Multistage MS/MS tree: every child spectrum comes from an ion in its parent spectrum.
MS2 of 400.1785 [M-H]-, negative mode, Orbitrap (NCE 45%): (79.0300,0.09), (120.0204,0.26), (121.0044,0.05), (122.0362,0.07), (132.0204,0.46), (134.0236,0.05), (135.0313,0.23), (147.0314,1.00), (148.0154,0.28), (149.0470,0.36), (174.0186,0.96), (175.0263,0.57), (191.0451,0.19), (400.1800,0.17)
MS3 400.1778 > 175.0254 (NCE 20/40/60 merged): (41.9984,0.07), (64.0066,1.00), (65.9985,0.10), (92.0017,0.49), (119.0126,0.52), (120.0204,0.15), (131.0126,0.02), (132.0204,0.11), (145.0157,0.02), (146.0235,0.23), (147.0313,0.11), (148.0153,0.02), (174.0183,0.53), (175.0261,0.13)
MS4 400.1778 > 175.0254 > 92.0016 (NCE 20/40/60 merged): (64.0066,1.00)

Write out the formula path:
C23H22N5O2- -(C16H19N)-> C7H3N4O2-
formula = C23H23N5O2
smiles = O=C(Cn1ncc2c(=O)[nH]cnc21)NC(CCCc1ccccc1)c1ccccc1
